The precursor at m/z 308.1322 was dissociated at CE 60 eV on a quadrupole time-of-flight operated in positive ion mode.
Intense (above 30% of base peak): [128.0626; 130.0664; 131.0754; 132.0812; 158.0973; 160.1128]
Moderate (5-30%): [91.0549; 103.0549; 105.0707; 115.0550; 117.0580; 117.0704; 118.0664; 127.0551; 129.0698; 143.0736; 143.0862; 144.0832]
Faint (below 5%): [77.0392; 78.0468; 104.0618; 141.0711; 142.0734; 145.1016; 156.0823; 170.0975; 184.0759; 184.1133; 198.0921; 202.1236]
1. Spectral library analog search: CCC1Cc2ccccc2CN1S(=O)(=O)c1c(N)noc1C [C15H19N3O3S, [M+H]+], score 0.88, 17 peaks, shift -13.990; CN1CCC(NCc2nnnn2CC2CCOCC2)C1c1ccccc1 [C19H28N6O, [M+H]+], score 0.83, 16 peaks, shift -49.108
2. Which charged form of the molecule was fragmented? [M+H]+
3. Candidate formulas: C16H21NO3S (+2.3 ppm), C14H18FN5S (-5.8 ppm), C13H19F2NO5 (+5.8 ppm), C15H24Cl2FN (-6.7 ppm); 30 CHNOPSFCl formulas within 10 ppm
4. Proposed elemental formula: C16H21NO3S
5. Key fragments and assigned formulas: 160.1128 C11H14N+, 158.0973 C11H12N+, 132.0812 C9H10N+, 130.0664 C9H8N+, 128.0626 C10H8+
6. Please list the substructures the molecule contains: amide, sulfone, benzene ring
7. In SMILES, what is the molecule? CCC1Cc2ccccc2CN1C(=O)CC1CS(=O)(=O)C1
